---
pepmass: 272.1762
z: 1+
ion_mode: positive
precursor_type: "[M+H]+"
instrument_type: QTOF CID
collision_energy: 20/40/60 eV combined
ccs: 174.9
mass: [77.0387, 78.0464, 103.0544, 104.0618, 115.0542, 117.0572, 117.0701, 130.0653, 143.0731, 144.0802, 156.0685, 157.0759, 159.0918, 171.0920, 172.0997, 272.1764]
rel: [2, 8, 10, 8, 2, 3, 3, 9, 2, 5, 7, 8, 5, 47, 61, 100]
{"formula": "C16H21N3O", "name": "4-{[4-(1H-imidazol-1-yl)-2-methylphenyl]methyl}-2-methylmorpholine", "smiles": "Cc1cc(-n2ccnc2)ccc1CN1CCOC(C)C1"}
